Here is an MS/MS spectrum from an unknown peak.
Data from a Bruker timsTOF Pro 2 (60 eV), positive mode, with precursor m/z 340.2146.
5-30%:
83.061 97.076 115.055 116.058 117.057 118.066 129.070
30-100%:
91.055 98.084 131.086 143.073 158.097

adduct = [M+H]+
neutral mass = 339.2059
precursor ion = C19H26N5O+
fragments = 158.097 C11H12N+; 143.073 C10H9N+; 131.086 C10H11+; 115.055 C9H7+; 98.084 C5H10N2+; 97.076 C5H9N2+; 91.055 C7H7+; 83.061 C4H7N2+
diagnostic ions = 91.055 = benzyl/tropylium
formula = C19H25N5O
rdbe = 10
groups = tertiary amine, nitrile, benzene ring, piperazine
smiles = Cc1noc(C2CN(Cc3ccccc3C(C)(C)C#N)CCN2C)n1
